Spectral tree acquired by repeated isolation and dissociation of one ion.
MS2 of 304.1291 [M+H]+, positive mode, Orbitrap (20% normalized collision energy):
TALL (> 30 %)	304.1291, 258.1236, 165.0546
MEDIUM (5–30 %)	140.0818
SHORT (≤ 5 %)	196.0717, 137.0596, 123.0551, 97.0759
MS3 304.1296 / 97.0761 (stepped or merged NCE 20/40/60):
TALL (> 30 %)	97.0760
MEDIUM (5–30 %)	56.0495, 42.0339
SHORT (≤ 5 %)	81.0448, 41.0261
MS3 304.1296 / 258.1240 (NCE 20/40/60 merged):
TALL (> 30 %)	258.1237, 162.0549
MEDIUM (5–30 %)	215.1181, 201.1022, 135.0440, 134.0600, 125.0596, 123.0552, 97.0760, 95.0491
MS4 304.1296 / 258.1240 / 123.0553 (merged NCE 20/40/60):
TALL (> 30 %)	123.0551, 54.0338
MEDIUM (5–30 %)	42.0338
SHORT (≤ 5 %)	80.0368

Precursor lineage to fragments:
C15H18N3O4+, minus C10H9NO4 gives C5H9N2+
C15H18N3O4+, minus CH2O2 gives C14H16N3O2+, minus C8H9NO gives C6H7N2O+
1. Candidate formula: C15H17N3O4
2. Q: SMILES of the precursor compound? c1cc(OC)ccc1C(NC(=O)c1cc(C)nn1C)C(=O)O
